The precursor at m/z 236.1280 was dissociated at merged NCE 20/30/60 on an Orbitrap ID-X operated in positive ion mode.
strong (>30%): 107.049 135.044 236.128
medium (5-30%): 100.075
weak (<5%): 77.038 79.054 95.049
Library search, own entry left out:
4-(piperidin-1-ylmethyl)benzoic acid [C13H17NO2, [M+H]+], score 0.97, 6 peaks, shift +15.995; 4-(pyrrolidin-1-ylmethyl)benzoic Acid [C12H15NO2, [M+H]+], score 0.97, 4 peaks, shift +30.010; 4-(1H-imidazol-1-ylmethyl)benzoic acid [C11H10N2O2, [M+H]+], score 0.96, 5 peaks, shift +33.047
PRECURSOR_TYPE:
[M+H]+
Possible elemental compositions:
C11H19F2NS (+0.4 ppm), C13H17NO3 (-0.5 ppm), C6H17N7OS (-3.4 ppm), C7H18N5O2P (+3.9 ppm); 5 CHNOPSFCl formulas within 5 ppm
Deduce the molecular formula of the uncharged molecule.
C13H17NO3
Interpreted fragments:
135.044 C8H7O2+; 107.049 C7H7O+; 100.075 C5H10NO+
Give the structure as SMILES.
CC1CN(Cc2ccc(C(=O)O)cc2)CCO1
